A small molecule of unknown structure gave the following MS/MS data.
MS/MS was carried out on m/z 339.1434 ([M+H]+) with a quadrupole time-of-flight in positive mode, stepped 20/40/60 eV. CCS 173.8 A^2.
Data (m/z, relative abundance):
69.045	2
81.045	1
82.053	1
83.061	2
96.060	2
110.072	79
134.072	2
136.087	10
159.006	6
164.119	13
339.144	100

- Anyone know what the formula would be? C16H17F3N4O
- Which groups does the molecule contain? amide, benzene ring, piperidine, imidazole, aryl fluoride
- Can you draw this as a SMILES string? Cn1ccnc1N1CCC(NC(=O)c2c(F)ccc(F)c2F)CC1
